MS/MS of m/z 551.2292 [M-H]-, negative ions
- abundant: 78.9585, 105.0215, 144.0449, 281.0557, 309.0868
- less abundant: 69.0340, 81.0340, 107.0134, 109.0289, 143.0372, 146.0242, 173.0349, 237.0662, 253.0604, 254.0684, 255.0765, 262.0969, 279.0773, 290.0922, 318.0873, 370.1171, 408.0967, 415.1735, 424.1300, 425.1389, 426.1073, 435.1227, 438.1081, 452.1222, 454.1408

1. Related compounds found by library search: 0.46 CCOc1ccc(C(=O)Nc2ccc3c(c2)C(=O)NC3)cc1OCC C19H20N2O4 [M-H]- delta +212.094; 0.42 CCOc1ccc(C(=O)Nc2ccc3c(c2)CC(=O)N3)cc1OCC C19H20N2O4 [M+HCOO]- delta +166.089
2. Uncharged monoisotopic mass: 552.2373
3. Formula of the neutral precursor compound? C32H32N4O5
4. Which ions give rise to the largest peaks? 309.0868 C17H13N2O4-, 281.0557 C15H9N2O4-, 144.0449 C9H6NO-
5. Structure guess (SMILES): C(=O)(Nc1ccc(C)c(NC(=O)c2ccc3nc(OCCN4CCCC4)ccc3c2)c1)c1ccc2c(c1)OCCO2
6. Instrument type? Orbitrap ID-X
7. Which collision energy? NCE 60
